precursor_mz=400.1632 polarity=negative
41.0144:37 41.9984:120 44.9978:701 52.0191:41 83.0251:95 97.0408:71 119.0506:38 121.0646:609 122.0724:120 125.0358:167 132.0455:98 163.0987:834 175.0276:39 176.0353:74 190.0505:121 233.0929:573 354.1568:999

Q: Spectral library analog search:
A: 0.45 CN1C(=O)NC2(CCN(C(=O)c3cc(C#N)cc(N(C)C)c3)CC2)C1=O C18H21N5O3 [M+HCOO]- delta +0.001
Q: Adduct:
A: [M+HCOO]-
Q: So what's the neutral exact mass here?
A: 355.1644
Q: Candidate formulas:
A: C15H30FNO3S2 (-0.3 ppm), C13H24F3N5OS (-1.0 ppm), C18H21N5O3 (+1.6 ppm), C10H25N7O5S (+3.4 ppm), C13H22ClN9O (+4.0 ppm); 22 CHNOPSFCl formulas within 5 ppm
Q: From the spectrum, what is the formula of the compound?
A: C18H21N5O3
Q: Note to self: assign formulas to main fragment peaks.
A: 354.1568 C18H20N5O3-; 233.0929 C12H13N2O3-; 190.0505 C10H8NO3-; 163.0987 C8H11N4-; 125.0358 C5H5N2O2-; 122.0724 C6H8N3-; 121.0646 C6H7N3-; 41.9984 CNO-
Q: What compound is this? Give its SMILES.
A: COc1ccccc1C(=O)NCC(=O)N1CCn2c(nnc2C2CC2)C1
Q: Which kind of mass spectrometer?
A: Orbitrap ID-X, MSn scans merged into one pseudo-MS2
Q: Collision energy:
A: NCE 15/20/40/60 merged
